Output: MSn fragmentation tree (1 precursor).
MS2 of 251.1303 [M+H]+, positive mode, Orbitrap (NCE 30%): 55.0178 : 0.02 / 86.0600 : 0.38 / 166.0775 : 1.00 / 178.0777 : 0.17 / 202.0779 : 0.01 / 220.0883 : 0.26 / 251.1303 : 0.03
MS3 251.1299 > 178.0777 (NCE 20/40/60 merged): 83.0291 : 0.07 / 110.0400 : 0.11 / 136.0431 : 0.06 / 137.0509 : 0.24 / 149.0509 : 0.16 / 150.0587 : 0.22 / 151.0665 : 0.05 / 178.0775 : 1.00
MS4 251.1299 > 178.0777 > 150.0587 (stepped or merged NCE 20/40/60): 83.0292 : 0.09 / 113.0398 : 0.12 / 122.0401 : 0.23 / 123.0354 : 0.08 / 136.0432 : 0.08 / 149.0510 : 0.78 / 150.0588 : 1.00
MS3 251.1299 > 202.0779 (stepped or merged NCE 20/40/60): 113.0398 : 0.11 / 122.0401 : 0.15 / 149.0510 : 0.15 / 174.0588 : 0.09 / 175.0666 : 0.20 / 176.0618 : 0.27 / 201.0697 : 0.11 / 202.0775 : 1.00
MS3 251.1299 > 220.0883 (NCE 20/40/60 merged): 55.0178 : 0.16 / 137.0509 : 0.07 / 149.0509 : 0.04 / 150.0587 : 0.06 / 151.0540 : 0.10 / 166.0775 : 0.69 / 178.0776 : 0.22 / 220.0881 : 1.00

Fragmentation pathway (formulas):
C12H16FN4O+ -(C3H7NO)-> C9H9FN3+ -(CH2N)-> C8H7FN2+
C12H16FN4O+ -(CH7NO)-> C11H9FN3+
C12H16FN4O+ -(CH5N)-> C11H11FN3O+
What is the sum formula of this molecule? C12H15FN4O
Structure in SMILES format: CNC(=O)CCNc1nc2ccc(F)cc2n1C
